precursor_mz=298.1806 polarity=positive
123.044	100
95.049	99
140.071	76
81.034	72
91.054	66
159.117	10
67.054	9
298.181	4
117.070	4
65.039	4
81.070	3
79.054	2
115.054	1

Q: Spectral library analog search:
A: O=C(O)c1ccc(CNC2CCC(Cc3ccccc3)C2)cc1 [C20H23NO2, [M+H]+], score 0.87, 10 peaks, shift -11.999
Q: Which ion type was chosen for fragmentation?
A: [M+H]+
Q: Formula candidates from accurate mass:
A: C19H23NO2 (+1.5 ppm), C14H23F4NO (+5.9 ppm), C17H22F3N (+9.7 ppm); 20 CHNOPSFCl formulas within 10 ppm
Q: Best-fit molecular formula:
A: C19H23NO2
Q: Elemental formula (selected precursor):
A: C19H24NO2+
Q: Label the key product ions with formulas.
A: 159.117 C12H15+; 140.071 C7H10NO2+; 123.044 C7H7O2+; 117.070 C9H9+; 95.049 C6H7O+; 91.054 C7H7+; 81.034 C5H5O+; 67.054 C5H7+
Q: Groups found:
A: amide, benzene ring, furan
Q: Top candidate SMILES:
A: O=C(CCc1ccoc1)NC1(Cc2ccccc2)CCCC1
Q: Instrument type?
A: Bruker timsTOF Pro 2
Q: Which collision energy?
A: 20/40/60 eV combined
Q: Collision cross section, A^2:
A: 166.2
